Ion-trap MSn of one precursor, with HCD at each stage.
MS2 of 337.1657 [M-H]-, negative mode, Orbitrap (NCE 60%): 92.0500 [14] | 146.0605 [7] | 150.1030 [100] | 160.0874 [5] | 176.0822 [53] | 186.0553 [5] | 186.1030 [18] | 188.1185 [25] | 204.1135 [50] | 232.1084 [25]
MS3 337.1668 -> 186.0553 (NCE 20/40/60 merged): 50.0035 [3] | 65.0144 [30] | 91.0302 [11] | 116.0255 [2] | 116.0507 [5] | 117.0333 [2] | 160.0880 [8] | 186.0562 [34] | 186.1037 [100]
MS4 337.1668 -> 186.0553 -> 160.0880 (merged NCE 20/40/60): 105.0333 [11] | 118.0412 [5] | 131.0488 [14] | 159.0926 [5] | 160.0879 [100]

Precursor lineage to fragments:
C19H21N4O2- -(C8H13N3)-> C11H8NO2-
Candidate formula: C19H22N4O2. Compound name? N-(5-cyclopentyl-1H-pyrazol-3-yl)-5-oxo-1-phenylpyrrolidine-3-carboxamide. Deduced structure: O=C(Nc1cc(C2CCCC2)[nH]n1)C1CC(=O)N(c2ccccc2)C1.
